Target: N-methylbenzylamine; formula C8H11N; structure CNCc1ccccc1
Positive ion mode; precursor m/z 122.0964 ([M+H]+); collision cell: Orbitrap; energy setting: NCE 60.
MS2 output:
**Abundant, 30-100%** 91.054 [C7H7+] / 65.038
